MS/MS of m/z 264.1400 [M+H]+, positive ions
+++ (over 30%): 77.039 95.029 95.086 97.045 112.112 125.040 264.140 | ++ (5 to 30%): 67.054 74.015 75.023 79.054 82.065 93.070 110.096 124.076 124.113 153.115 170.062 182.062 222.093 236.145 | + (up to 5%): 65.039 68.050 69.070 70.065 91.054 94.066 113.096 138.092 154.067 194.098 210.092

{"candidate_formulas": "C15H18FNO2 (+2.2 ppm), C8H15F2N7O (+8.0 ppm), C10H21N3O3S (+9.0 ppm); 9 CHNOPSFCl formulas within 10 ppm", "formula": "C15H18FNO2", "precursor_ion": "C15H19FNO2+", "smiles": "O=C(COc1ccccc1F)NC(C1CC1)C1CC1", "name": "N-(dicyclopropylmethyl)-2-(2-fluorophenoxy)acetamide", "instrument": "Bruker timsTOF Pro 2", "collision_energy": "stepped 20/40/60 eV", "ccs": "159.2"}
